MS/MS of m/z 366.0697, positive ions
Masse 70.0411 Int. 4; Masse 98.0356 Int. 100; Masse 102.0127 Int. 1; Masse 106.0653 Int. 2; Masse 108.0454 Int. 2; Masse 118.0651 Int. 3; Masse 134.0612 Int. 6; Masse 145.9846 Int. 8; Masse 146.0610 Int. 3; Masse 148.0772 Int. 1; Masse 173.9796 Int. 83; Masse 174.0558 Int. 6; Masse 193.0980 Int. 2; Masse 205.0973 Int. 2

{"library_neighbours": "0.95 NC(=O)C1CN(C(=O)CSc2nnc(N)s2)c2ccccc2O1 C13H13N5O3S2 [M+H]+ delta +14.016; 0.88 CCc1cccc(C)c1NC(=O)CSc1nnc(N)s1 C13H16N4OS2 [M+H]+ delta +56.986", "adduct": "[M+H]+", "candidate_formulas": "C11H22ClFNO5PS (-1.3 ppm), C14H15N5O3S2 (+2.2 ppm), C13H20ClN3O3S2 (-2.8 ppm), C16H14Cl2FN5 (+3.8 ppm), C10H17F2NO9S (+8.8 ppm); 138 CHNOPSFCl formulas within 10 ppm", "formula": "C14H15N5O3S2", "smiles": "CNC(=O)C1CN(C(=O)CSc2nnc(N)s2)c2ccccc2O1", "name": "4-{2-[(5-amino-1,3,4-thiadiazol-2-yl)sulfanyl]acetyl}-N-methyl-3,4-dihydro-2H-1,4-benzoxazine-2-carboxamide", "instrument": "Bruker timsTOF Pro 2", "collision_energy": "40 eV", "ccs": "176.5"}
